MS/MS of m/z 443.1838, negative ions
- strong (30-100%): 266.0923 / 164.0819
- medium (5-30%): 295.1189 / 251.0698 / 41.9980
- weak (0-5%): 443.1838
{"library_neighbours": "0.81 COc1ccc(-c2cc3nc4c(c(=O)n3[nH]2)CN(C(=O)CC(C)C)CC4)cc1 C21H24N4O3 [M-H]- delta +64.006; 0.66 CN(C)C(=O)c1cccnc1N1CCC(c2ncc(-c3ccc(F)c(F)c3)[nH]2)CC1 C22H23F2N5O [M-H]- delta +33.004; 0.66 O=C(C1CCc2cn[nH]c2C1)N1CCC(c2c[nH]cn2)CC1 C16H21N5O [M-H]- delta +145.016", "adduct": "[M-H]-", "neutral_mass": "444.1910", "candidate_formulas": "C24H24N6O3 (+0.2 ppm), C12H27F2N10O4P (-2.6 ppm), C21H31ClF2N4S (-3.4 ppm), C15H32N4O9S (+4.7 ppm); 88 CHNOPSFCl formulas within 5 ppm", "formula": "C24H24N6O3", "groups": "amide; methoxy; benzene ring; pyrazole; pyrimidine", "smiles": "C1Cc2nc3cc(-c4ccc(OC)cc4)[nH]n3c(=O)c2CN1C(=O)c1n[nH]c2c1CCCC2", "instrument": "Orbitrap ID-X", "collision_energy": "NCE 45"}
